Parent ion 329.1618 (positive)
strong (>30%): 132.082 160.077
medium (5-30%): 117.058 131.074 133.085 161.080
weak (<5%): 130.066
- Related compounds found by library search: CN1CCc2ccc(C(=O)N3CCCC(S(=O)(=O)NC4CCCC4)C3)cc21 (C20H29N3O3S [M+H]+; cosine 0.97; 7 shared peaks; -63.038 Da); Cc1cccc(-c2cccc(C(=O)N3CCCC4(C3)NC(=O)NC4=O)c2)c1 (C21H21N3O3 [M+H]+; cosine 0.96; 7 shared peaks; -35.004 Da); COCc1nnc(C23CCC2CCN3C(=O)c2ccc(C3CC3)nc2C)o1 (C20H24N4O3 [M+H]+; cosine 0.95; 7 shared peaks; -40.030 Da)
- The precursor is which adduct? [M+H]+
- Mass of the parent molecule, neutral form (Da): 328.1535
- Formulas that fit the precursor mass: C17H20N4O3 (+3.0 ppm), C12H18F2N8O (-8.0 ppm), C15H30Cl2O3 (-8.2 ppm); 42 CHNOPSFCl formulas within 10 ppm
- Which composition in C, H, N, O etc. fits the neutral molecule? C17H20N4O3
- Exercise: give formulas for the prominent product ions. 160.077 C10H10NO+, 132.082 C9H10N+, 131.074 C9H9N+
- Tentative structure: c1(C(=O)N2CC(O)CC2c2nc(C)no2)ccc2c(c1)N(C)CC2
- Instrument: Bruker timsTOF Pro 2
- Collision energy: stepped 20/40/60 eV
- CCS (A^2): 178.3
